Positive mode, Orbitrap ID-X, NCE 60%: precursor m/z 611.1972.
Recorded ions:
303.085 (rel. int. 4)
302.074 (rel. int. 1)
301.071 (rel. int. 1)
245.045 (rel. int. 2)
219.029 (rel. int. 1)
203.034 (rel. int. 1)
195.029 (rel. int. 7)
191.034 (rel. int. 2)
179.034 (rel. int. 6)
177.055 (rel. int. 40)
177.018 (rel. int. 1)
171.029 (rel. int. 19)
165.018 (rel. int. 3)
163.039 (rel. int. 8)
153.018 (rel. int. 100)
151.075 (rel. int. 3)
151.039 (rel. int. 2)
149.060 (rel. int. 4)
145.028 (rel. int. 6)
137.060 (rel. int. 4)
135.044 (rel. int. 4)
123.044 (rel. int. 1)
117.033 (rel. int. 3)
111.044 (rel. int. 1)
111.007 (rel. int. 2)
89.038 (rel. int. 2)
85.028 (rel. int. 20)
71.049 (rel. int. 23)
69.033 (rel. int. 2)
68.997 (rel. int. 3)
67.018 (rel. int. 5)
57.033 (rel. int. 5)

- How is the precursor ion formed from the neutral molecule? [M+H]+
- Which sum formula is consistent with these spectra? C28H34O15
- Molecular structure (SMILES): COc1ccc(C2CC(=O)c3c(O)cc(OC4OC(CO)C(O)C(O)C4OC4OC(C)C(O)C(O)C4O)cc3O2)cc1O
- What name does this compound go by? Neohesperidin
